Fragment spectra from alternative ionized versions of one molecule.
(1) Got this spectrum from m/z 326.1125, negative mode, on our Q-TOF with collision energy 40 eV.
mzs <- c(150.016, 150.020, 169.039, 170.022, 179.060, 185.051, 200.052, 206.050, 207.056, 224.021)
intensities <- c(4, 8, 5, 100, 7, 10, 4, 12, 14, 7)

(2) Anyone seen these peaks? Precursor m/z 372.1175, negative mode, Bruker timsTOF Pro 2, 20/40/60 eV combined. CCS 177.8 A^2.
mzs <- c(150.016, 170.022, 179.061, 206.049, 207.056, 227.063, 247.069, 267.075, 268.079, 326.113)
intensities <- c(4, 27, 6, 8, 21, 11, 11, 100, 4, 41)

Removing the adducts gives 327.1198 from 326.1125 as [M-H]-; 327.1193 from 372.1175 as [M+HCOO]-.
formula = C15H16F3N3O2
fragments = from the [M-H]- precursor, 224.021 C10H3F3N2O-, 185.051 C11H6FN2-, 179.060 C12H7N2-, 170.022 C8H3F3N-, 150.016 C8H2F2N-
smiles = N#Cc1cc(N2CCCC(O)(CC(N)=O)C2)ccc1C(F)(F)F
